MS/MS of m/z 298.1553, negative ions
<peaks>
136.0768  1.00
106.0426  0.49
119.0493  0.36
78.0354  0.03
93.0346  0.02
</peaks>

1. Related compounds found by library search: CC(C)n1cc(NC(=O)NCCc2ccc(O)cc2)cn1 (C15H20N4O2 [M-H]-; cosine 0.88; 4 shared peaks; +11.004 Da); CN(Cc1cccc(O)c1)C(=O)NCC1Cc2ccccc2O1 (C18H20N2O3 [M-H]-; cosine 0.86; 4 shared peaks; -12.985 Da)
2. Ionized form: [M-H]-
3. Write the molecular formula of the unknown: C17H21N3O2
4. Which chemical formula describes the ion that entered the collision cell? C17H20N3O2-
5. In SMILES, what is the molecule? CCC(NC(=O)NCCc1ccc(O)cc1)c1ccncc1
6. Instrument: Bruker timsTOF Pro 2
7. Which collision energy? 40 eV
8. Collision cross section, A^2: 170.7
